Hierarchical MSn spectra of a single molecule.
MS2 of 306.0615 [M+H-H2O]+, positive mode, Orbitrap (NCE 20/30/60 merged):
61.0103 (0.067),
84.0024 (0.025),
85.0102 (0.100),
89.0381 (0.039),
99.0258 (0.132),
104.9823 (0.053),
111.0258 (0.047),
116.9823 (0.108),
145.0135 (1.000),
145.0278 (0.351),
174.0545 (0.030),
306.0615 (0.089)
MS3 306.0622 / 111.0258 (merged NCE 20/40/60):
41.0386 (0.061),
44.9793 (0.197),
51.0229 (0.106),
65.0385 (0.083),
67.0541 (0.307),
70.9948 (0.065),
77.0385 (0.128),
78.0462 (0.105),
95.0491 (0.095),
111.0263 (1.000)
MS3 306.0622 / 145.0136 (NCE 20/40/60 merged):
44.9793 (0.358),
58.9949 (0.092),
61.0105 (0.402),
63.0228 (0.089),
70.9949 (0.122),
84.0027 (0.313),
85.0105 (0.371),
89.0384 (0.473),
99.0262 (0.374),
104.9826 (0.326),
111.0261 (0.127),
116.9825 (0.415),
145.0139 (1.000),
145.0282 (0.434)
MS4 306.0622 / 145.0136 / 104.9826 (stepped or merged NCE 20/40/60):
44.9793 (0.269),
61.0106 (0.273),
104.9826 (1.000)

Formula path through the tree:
C15H16NO2S2+, minus C9H9NO2S gives C6H7S+
C15H16NO2S2+, minus C9H7NO2 gives C6H9S2+, minus C3H4 gives C3H5S2+
Q: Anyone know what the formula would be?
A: C15H17NO3S2
Q: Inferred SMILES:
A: O=C(NCC1(O)CSCCSC1)c1cc2ccccc2o1
